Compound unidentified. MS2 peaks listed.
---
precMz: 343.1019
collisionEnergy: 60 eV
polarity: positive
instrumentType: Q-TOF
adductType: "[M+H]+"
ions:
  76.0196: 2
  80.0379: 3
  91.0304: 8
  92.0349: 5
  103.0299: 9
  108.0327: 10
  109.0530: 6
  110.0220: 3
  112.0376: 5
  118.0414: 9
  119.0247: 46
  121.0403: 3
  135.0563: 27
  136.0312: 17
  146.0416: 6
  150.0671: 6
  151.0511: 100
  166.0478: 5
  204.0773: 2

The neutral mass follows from [M+H]+ as 343.1019 - 1.0073 = 342.0946 Da.
Taking C14H13F3N4O3 from the 93 candidates at 10 ppm (+1.9 ppm error, RDBE 9).
Top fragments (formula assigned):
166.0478 C6H7F3NO+, loss of C8H7N3O2
146.0416 C6H6F2NO+, loss of C8H8FN3O2
112.0376 C3H5F3N+, loss of C11H9N3O3
Substructures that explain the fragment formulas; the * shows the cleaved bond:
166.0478 *C1CC(=O)N(CC(F)(F)F)C1
112.0376 *CN(*)CC(F)(F)F
Structure: COc1cc(-c2noc(C3CC(=O)N(CC(F)(F)F)C3)n2)ccn1 (C14H13F3N4O3).
